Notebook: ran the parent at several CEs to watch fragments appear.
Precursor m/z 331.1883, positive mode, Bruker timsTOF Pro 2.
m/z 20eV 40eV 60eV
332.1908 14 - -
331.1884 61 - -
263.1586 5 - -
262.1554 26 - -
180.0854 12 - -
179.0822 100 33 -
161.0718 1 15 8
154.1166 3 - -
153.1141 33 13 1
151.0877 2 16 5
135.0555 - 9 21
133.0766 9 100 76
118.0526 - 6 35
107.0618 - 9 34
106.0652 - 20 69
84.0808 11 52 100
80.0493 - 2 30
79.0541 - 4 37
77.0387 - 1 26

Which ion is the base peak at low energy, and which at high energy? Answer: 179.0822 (C9H11N2O2+) and 84.0808 (C5H10N+), respectively.
1. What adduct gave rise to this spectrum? [M+H]+
2. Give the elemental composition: C16H22N6O2
3. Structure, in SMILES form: O=C(c1c[nH]nc1C1CCOCC1)N1CCCC(n2ccnn2)C1
